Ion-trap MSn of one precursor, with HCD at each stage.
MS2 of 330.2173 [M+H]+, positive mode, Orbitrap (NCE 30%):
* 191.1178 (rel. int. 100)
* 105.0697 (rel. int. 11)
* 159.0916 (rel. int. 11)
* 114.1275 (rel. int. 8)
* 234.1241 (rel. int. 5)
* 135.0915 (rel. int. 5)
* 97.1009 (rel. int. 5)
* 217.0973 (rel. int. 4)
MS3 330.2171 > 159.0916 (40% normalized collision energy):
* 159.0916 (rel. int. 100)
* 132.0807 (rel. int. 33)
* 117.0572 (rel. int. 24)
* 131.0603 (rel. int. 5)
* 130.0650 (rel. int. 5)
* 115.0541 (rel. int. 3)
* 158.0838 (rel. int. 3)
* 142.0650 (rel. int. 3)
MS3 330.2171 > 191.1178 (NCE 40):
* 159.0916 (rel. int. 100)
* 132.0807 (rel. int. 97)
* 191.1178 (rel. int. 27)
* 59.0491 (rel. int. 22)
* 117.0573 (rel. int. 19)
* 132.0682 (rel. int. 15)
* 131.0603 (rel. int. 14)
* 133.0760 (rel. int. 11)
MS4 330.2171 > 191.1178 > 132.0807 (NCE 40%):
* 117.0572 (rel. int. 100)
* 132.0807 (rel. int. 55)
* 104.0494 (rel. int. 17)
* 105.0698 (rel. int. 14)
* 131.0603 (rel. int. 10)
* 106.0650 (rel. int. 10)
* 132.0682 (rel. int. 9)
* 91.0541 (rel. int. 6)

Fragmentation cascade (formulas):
C19H28N3O2+ -(C9H17NO2)-> C10H11N2+
C19H28N3O2+ -(C8H13NO)-> C11H15N2O+ -(C2H5NO)-> C9H10N+
Determine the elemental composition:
C19H27N3O2
Translate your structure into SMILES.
COCCn1cc(NC(=O)NC2CCCCC2C)c2ccccc21
